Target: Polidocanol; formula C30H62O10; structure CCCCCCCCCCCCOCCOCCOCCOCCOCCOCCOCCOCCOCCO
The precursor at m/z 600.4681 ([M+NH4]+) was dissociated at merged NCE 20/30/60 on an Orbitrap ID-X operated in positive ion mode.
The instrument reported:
45.033:22 57.070:26 71.085:23 73.065:7 85.101:16 89.059:100 117.091:7 133.086:55 177.112:25 221.139:6 257.248:12 301.274:6
